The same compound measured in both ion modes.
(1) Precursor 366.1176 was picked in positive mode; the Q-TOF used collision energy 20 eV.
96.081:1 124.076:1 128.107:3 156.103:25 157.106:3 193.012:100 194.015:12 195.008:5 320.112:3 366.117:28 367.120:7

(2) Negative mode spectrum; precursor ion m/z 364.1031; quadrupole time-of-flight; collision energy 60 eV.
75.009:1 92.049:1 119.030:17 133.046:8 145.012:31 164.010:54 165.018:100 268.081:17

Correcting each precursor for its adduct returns 365.1103 from 366.1176 as [M+H]+; 365.1104 from 364.1031 as [M-H]-.
Formula: C18H20FNO4S
Fragments: from the [M+H]+ precursor, 320.112 C17H19FNO2S+; 193.012 C10H6FOS+; 156.103 C8H14NO2+
Smiles: COCC1(C(=O)O)CCN(C(=O)c2sc3cc(F)ccc3c2C)CC1
Name: 1-(6-fluoro-3-methyl-1-benzothiophene-2-carbonyl)-4-(methoxymethyl)piperidine-4-carboxylic acid
